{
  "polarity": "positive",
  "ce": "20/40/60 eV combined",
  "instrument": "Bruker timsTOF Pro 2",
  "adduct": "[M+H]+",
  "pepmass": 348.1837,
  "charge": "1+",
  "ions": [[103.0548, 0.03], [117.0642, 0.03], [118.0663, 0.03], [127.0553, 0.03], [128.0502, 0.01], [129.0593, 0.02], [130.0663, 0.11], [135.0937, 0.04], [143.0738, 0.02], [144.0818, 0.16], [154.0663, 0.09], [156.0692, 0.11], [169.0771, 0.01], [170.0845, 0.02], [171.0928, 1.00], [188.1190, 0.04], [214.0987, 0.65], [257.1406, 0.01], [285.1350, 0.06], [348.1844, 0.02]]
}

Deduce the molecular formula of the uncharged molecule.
C17H22FN5O2
Annotated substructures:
amide, urea, benzene ring, pyrazole
Suggested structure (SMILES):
Cc1ccn(-c2ccccc2CNC(=O)NC(C)C(=O)NCCF)n1
Substance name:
N-(2-fluoroethyl)-2-[({[2-(3-methyl-1H-pyrazol-1-yl)phenyl]methyl}carbamoyl)amino]propanamide
